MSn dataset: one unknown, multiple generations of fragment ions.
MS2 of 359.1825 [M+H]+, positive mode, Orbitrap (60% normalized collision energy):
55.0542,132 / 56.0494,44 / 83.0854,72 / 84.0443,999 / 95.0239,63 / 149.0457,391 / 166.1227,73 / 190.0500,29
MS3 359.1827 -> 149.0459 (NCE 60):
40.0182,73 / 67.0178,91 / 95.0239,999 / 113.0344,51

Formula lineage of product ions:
C17H23N6O3+ -(C11H18N2O2)-> C6H5N4O+
Question: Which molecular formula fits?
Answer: C17H22N6O3
Question: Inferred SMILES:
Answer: O=C(Cn1ncn2nccc2c1=O)NC1CC(=O)N(C2CCCCC2)C1
